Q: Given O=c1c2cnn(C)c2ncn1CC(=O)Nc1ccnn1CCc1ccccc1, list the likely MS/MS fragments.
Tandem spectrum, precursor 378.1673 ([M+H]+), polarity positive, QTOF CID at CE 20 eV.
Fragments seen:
strong (>30%): 378.168 191.057 188.119
medium (5-30%): 105.070 163.062
